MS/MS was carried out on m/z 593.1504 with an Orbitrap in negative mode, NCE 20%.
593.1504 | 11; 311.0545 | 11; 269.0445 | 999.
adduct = [M-H]-
formula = C27H30O15
name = Oroxin B
smiles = O=c1cc(-c2ccccc2)oc2cc(OC3OC(COC4OC(CO)C(O)C(O)C4O)C(O)C(O)C3O)c(O)c(O)c12
